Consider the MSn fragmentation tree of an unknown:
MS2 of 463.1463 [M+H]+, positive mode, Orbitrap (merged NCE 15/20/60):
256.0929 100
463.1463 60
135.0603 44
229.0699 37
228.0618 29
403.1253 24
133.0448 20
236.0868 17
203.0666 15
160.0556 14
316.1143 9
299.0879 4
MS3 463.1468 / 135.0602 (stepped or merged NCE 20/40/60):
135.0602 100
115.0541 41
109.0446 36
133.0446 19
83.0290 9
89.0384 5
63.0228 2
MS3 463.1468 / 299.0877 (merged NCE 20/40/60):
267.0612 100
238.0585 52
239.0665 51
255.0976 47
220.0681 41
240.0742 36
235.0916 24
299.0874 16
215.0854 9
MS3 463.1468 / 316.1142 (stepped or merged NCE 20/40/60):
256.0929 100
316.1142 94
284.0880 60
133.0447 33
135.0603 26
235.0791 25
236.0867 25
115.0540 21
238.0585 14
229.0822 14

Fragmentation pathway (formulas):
C26H21F2N2O4+, minus C8H8N2O2 gives C18H13F2O2+
C26H21F2N2O4+, minus C8H5NO2 gives C18H16F2NO2+
Formula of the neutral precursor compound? C26H20F2N2O4
Which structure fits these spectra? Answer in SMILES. COC(=O)C1NC(c2ccc(F)cc2)(c2ccc(F)cc2)C2C(=O)N(c3ccccc3)C(=O)C12
Common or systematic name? methyl 3,3-bis(4-fluorophenyl)-4,6-dioxo-5-phenyloctahydropyrrolo[3,4-c]pyrrole-1-carboxylate
